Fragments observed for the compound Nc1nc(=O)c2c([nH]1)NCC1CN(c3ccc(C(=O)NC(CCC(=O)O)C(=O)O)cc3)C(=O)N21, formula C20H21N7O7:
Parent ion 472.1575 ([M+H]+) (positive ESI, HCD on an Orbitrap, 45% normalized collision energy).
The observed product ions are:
- (139.061, 5)
- (158.060, 3)
- (178.073, 5)
- (282.099, 8)
- (297.110, 28)
- (325.104, 100)
- (329.099, 3)
- (343.115, 7)
